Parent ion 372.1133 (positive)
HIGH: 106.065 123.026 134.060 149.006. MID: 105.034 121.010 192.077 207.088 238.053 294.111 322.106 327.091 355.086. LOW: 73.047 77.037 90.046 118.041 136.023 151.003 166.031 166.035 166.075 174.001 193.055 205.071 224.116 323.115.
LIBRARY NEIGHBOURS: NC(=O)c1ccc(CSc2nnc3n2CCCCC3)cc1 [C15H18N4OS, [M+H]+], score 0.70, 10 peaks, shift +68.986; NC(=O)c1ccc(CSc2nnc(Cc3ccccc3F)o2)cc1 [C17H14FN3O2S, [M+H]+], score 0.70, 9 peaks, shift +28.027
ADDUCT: [M+H]+
NEUTRAL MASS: 371.1052
FORMULA: C17H17N5O3S
SMILES: Cc1nc2nc(SCc3ccc(C(N)=O)cc3)nn2c(C)c1CC(=O)O
NAME: 2-(2-{[(4-carbamoylphenyl)methyl]sulfanyl}-5,7-dimethyl-[1,2,4]triazolo[1,5-a]pyrimidin-6-yl)acetic acid
INSTRUMENT: Bruker timsTOF Pro 2
COLLISION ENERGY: 40 eV
CCS: 177.7
